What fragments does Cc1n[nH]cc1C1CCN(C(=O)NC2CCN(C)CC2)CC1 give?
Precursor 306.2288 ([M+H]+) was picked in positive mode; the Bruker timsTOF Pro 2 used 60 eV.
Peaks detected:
70.0661	69 C4H8N+
93.0584	105 C6H7N+
94.0660	131 C6H8N+
95.0614	999 C5H7N2+
96.0814	96 C6H10N+
98.0974	460 C6H12N+
107.0614	116 C6H7N2+
121.0769	188 C7H9N2+
133.0768	128 C8H9N2+
141.1032	219 C7H13N2O+
149.1082	115 C9H13N2+
164.0827	80 C8H10N3O+
